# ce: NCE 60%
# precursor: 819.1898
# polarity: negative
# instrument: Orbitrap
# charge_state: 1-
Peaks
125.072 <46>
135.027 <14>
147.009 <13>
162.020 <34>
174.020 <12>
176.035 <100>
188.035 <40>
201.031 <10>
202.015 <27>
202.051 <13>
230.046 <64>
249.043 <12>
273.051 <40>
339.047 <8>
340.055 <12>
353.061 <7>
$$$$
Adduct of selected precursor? [M+Cl]-. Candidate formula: C38H37ClN8O7S. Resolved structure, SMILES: Cc1sc2c(c1C)C(c1ccc(Cl)cc1)=NC(CC(=O)NCCCCNC(=O)COc1cccc3c1C(=O)N(C1CCC(=O)NC1=O)C3=O)c1nnc(C)n1-2. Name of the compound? dBET1.
